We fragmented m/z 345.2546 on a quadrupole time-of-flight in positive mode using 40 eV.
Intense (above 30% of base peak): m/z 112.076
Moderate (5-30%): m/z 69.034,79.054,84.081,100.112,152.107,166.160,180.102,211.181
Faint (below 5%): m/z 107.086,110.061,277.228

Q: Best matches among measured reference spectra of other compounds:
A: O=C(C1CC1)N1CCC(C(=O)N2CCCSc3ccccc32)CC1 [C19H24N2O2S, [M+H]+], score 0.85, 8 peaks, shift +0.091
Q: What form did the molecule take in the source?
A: [M+H]+
Q: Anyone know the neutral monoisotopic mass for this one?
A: 344.2464
Q: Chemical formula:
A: C21H32N2O2
Q: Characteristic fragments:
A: 84.081 = tetrahydropyridinium (piperidine type)
Q: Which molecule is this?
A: N-({bicyclo[2.2.1]hept-5-en-2-yl}methyl)-1-cyclopropanecarbonyl-N-(propan-2-yl)piperidine-4-carboxamide
Q: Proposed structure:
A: N1(C(=O)C2CC2)CCC(C(=O)N(CC2CC3C=CC2C3)C(C)C)CC1
